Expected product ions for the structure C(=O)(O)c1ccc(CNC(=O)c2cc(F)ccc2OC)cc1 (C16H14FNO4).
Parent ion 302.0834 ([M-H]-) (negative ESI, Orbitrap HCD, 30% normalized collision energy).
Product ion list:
s, 30-100%: 95.0296 [C6H4F-]	168.0457	258.0924 [C15H13FNO2-]	302.0822 [C16H13FNO4-] | m, 5-30%: 41.9980 [CNO-]	104.0499 [C7H6N-]	111.0245	123.0245	125.0401	151.0192	243.0689 [C14H10FNO2-] | w, 0-5%: 102.0343 [C7H4N-]	132.0447 [C8H6NO-]	139.0193	176.0345 [C9H6NO3-]	200.0873 [C13H11FN-]	226.0664 [C14H9FNO-]
